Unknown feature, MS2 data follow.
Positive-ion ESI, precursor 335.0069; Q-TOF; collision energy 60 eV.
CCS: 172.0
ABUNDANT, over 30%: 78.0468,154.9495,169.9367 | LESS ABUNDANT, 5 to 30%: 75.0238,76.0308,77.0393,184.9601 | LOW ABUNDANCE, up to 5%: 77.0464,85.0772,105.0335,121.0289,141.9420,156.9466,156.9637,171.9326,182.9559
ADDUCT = [M+H]+
FRAGMENTS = 169.9367 C6H3BrO+, 154.9495 C6H4Br+, 78.0468 C6H6+
FORMULA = C11H15BrN2O3S
RDBE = 5
GROUPS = methoxy, primary amine, sulfonamide, benzene ring, pyrrolidine, aryl bromide
NAME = (3S)-1-(4-bromo-3-methoxybenzenesulfonyl)pyrrolidin-3-amine
SMILES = COc1cc(S(=O)(=O)N2CCC(N)C2)ccc1Br
